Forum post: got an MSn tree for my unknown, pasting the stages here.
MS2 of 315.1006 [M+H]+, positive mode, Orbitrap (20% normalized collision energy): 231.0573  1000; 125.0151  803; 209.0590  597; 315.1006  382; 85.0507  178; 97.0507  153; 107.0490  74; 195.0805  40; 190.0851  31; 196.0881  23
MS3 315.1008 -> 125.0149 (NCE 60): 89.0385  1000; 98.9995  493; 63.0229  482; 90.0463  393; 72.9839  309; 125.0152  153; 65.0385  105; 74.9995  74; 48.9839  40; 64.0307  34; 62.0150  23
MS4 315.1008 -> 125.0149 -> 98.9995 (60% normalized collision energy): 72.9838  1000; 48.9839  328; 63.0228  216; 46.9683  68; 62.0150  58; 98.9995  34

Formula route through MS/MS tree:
C16H16ClN4O+ -(C9H10N4O)-> C7H6Cl+ -(C2H2)-> C5H4Cl+
Which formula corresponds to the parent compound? C16H15ClN4O
Putative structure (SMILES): Clc1cccc(COc2ccccc2CNc2ncn[nH]2)c1
